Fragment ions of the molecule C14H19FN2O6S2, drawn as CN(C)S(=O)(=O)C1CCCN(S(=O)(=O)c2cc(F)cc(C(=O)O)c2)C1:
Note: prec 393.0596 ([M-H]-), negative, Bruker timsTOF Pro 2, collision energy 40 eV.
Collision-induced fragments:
108.012:53 (C2H6NO2S-); 118.009:8; 158.992:13 (C6H4FO2S-); 162.059:14 (C6H12NO2S-); 174.002:3; 242.066:100 (C11H13FNO2S-); 255.047:27 (C7H15N2O4S2-)
